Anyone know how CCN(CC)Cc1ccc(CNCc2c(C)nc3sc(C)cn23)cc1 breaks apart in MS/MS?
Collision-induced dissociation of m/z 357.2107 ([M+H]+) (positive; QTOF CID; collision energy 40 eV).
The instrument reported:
105.0700, 0.03 "C8H9+"
117.0577, 0.05 "C8H7N+"
132.0811, 0.12 "C9H10N+"
153.0483, 1.00 "C7H9N2S+"
165.0483, 0.59 "C8H9N2S+"
Collision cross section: 176.5
